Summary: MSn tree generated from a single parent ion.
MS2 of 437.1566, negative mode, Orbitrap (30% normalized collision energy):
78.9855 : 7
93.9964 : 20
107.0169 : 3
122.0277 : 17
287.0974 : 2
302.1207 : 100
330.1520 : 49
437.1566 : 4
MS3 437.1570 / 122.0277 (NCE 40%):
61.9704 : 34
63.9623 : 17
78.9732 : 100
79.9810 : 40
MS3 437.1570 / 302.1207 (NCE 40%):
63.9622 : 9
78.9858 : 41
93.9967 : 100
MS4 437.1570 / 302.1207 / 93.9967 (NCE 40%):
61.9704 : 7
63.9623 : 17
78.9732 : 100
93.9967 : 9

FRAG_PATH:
C21H29N2O4S2-, minus C18H21NO2S gives C3H8NO2S-
C21H29N2O4S2-, minus C4H9NO2S gives C17H20NO2S-, minus C16H16 gives CH4NO2S-
What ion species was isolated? [M-H]-
Formula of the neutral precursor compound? C21H30N2O4S2
Class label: Benzene and substituted derivatives / Biphenyls and derivatives
Chemical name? Mibampator
Top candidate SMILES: CC(CNS(=O)(=O)C(C)C)c1ccc(-c2ccc(CCNS(C)(=O)=O)cc2)cc1
